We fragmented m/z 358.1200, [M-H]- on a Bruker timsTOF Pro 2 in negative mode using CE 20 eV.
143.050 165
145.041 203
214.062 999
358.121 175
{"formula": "C21H17N3O3", "precursor_ion": "C21H16N3O3-", "smiles": "O=C(NCCOc1ccc2ccccc2c1)c1n[nH]c(=O)c2ccccc12"}
